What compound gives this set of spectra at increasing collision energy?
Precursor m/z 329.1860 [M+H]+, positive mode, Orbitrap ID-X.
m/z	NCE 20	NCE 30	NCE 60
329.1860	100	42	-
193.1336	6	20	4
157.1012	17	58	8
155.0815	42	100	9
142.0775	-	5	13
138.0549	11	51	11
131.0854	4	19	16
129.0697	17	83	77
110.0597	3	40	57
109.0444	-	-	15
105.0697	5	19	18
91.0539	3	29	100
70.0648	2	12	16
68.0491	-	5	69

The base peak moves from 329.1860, C19H25N2O3+, at the lowest energy to 91.0539, C7H7+, at the highest.
1. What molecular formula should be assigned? C19H24N2O3
2. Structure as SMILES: Cc1noc(C)c1CC(=O)NCC1(c2ccccc2)CCOCC1
